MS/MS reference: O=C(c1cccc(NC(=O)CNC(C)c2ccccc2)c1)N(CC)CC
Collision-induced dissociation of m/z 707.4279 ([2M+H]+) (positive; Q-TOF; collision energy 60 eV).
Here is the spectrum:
#1 105.070 [39] C8H9+
#2 120.045 [4] C7H6NO+
#3 177.067 [100] C9H9N2O2+
#4 193.134 [95] C11H17N2O+
#5 250.156 [60] C13H20N3O2+
CCS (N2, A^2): 273.6
